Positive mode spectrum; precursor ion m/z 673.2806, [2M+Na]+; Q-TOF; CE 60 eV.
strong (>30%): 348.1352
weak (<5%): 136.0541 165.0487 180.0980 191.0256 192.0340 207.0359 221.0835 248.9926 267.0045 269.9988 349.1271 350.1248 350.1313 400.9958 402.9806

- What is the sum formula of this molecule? C15H23N3O3S
- What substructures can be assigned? urea; thiazole
- Structure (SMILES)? CCc1nc(CNC(=O)NC2CCOC3(CCOC3)C2)cs1
